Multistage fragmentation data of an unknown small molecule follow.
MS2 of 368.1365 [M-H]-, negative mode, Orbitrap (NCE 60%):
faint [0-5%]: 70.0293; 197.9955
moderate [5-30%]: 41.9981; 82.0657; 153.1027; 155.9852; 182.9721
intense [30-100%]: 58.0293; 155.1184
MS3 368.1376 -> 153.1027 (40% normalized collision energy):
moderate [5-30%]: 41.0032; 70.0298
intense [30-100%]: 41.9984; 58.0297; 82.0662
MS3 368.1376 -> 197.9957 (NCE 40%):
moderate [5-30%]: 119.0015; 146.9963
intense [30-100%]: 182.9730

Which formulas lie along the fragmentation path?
C17H23ClN3O4- -(C9H10ClNO3)-> C8H13N2O-
C17H23ClN3O4- -(C9H18N2O)-> C8H5ClNO3-
What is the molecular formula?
C17H24ClN3O4
Propose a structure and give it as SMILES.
COc1cc(NC(=O)N2CCCC(CNC(C)=O)C2)c(OC)cc1Cl
